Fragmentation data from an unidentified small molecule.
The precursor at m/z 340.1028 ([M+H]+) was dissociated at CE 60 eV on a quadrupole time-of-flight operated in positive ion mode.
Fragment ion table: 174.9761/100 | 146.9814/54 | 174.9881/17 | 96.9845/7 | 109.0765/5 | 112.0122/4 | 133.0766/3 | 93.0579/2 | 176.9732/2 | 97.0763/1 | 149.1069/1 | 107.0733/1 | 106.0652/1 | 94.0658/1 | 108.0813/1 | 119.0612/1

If [M+H]+ is correct, the neutral compound is 340.1028 - 1.0073 = 339.0955 Da.
Elemental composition C16H16ClF2N3O (+1.6 ppm, RDBE 9), picked from 73 formulas within 10 ppm.
Explaining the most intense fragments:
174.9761 C7H2ClF2O+, loss of C9H15N3
146.9814 C6H2ClF2+, loss of C10H15N3O
112.0122 C6H2F2+, loss of C10H15ClN3O
109.0765 C6H9N2+, loss of C10H8ClF2NO
With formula C16H16ClF2N3O, the structure that explains the spectrum is Cc1c(C2CCCN2C(=O)c2ccc(F)c(Cl)c2F)cnn1C.
